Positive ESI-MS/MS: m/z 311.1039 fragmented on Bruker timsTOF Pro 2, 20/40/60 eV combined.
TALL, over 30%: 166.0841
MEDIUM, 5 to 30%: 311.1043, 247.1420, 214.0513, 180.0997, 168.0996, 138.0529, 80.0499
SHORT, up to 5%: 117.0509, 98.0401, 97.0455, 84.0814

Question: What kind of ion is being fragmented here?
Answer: [M+H]+
Question: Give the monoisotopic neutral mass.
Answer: 310.0963
Question: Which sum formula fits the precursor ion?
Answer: C12H18F3N2O2S+
Question: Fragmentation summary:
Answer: 214.0513 C7H11F3NOS+, 168.0996 C7H13F3N+, 166.0841 C7H11F3N+, 138.0529 C5H7F3N+, 80.0499 C5H6N+
Question: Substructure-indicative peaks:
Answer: 84.0814 = tetrahydropyridinium (piperidine type)
Question: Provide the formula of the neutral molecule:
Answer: C12H17F3N2O2S
Question: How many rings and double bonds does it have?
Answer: 4
Question: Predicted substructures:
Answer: nitrile; sulfonamide; piperidine; trifluoromethyl
Question: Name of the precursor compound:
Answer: 1-({[3-(2,2,2-trifluoroethyl)piperidin-1-yl]sulfonyl}methyl)cyclopropane-1-carbonitrile
Question: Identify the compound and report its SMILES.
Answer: N#CC1(CS(=O)(=O)N2CCCC(CC(F)(F)F)C2)CC1
